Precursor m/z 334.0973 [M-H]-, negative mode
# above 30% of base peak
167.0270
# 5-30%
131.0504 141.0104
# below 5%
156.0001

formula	C16H18ClN3O3
fragments	167.0270 C9H8ClO-, 141.0104 C7H6ClO-, 131.0504 C9H7O-
smiles	Cc1cc(NC(=O)Cc2cc(Cl)c3c(c2)OCCCO3)n(C)n1
instrument	Bruker timsTOF Pro 2
collision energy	40 eV
ccs	185.4
